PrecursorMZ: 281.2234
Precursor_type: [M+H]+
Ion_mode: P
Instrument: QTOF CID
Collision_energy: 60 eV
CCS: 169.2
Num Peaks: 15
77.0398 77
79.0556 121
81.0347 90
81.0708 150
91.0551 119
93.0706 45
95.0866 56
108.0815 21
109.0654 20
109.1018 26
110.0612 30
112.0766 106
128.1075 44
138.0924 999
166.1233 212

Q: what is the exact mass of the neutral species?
280.2151
What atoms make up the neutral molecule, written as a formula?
C16H28N2O2
Report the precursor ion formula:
C16H29N2O2+
Notes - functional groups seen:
amide, tertiary amine, morpholine
Title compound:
N-[1-(morpholin-4-yl)propan-2-yl]-[1,1'-bi(cyclobutane)]-1-carboxamide
SMILES:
CC(CN1CCOCC1)NC(=O)C1(C2CCC2)CCC1
